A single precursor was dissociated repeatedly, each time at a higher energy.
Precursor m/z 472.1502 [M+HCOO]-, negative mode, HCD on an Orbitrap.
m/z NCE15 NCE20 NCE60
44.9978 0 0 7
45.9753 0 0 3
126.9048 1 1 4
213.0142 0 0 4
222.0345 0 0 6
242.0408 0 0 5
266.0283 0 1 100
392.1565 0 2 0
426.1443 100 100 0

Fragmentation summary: 426.1443 C18H22F6N3S-
What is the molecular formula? C18H23F6N3S
Output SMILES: FC(F)(F)c1cc(CNC(=S)NC2CCCCC2N(C)C)cc(C(F)(F)F)c1
